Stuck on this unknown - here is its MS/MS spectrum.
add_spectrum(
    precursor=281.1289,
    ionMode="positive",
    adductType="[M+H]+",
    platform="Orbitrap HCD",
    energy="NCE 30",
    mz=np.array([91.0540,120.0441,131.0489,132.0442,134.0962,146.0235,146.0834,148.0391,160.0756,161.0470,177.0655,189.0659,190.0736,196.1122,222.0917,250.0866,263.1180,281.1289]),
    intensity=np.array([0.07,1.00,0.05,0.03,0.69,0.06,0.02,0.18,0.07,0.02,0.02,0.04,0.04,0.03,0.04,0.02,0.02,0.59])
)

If [M+H]+ is correct, the neutral compound is 281.1289 - 1.0073 = 280.1216 Da.
Searched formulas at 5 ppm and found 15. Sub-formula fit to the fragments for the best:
C8H18FN6O2P +1.2 ppm, 47%
C17H16N2O2 +1.6 ppm, 100%
C14H17FN2O3 -2.5 ppm, 99%
C7H14F2N8O2 +3.0 ppm, 58%
C17H16N2O2 (+1.6 ppm, RDBE 11) gives the best fit to the product ions.
Can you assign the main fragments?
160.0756 C10H10NO+, loss of C7H7NO
148.0391 C8H6NO2+, loss of C9H11N
146.0235 C8H4NO2+, loss of C9H13N
134.0962 C9H12N+, loss of C8H5NO2
131.0489 C9H7O+, loss of C8H10N2O
120.0441 C7H6NO+, loss of C10H11NO
91.0540 C7H7+, loss of C10H10N2O2; benzyl/tropylium
Fragmentation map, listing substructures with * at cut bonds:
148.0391 *C(=O)Nc1ccccc1C(*)=O
146.0235 *C(=O)Nc1ccccc1C(*)=O
134.0962 *C(Cc1ccccc1)N(*)C
131.0489 *C(=O)C(*)Cc1ccccc1
Here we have cyclopeptine, C17H16N2O2, whose SMILES is C(c1ccccc1)C1C(=O)Nc2ccccc2C(=O)N1C.
